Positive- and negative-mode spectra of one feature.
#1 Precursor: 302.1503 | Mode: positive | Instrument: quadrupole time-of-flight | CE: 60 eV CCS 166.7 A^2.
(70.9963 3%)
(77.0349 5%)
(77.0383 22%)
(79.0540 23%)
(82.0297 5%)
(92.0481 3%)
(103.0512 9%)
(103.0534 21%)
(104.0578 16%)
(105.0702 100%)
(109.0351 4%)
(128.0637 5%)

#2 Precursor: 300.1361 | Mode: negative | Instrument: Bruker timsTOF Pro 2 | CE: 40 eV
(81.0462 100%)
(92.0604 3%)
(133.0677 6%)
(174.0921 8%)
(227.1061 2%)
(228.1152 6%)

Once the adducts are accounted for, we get 301.1430 from 302.1503 as [M+H]+, 301.1434 from 300.1361 as [M-H]-.
Deduce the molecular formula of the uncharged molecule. C16H19N3O3
Annotate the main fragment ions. from the [M-H]- precursor, 228.1152 C13H14N3O-, 174.0921 C11H12NO-, 133.0677 C9H9O-, 81.0462 C4H5N2-
Suggested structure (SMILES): CCN(Cc1ccc(C)cc1)C(=O)c1c(C(=O)O)cnn1C
